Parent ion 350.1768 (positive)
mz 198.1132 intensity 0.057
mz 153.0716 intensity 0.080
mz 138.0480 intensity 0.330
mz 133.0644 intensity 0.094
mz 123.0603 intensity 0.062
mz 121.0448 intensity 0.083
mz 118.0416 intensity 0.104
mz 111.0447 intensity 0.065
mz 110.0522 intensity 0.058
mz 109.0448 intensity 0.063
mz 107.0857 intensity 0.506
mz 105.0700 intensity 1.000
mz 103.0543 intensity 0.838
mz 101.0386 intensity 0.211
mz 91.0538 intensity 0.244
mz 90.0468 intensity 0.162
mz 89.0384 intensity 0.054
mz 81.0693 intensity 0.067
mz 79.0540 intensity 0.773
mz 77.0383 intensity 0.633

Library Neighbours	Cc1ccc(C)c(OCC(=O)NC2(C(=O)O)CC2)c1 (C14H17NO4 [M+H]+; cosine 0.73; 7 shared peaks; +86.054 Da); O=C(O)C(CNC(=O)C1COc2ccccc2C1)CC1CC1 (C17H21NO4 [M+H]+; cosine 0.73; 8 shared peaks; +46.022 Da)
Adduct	[M+H]+
Formula	C19H24FNO4
Smiles	COc1ccccc1C(CF)NC(=O)C12CCC(C(=O)O)(CC1)CC2
Instrument	Bruker timsTOF Pro 2
Collision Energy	60 eV
Ccs	183.3
